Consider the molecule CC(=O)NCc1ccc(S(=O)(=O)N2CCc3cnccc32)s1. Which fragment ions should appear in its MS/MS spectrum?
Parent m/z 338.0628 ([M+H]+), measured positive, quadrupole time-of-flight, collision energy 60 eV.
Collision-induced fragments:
{"MZ": [67.0417, 78.0335, 92.0495, 93.0575, 119.0608, 157.0764], "height": [3, 2, 13, 74, 100, 10], "ion": ["", "C5H4N+", "C6H6N+", "C6H7N+", "C7H7N2+", ""]}
CCS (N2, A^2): 173.6
